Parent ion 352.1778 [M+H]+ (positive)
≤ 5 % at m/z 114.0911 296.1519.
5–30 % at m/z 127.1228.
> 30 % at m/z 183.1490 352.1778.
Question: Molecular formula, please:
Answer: C18H26ClN3O2
Question: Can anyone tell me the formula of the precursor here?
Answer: C18H27ClN3O2+
Question: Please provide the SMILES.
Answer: CCC(=O)N1CCCN(C(C)C(=O)Nc2cccc(Cl)c2C)CC1
Question: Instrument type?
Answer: Orbitrap ID-X
Question: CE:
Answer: NCE 15
